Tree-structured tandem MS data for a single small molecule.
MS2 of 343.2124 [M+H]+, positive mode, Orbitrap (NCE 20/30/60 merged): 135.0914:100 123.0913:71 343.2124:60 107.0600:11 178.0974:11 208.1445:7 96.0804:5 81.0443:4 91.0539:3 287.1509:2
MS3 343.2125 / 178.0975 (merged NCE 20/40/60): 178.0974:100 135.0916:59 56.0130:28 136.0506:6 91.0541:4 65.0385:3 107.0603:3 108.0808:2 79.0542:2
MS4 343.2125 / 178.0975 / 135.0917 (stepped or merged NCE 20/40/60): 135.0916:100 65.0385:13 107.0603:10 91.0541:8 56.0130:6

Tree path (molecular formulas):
C19H27N4O2+, minus C10H15NO gives C9H12N3O+, minus CHNO gives C8H11N2+
Formula: C19H26N4O2
Smiles: O(CCCC)c1ccc(NC(=O)NCc2cnn3c2CCCC3)cc1
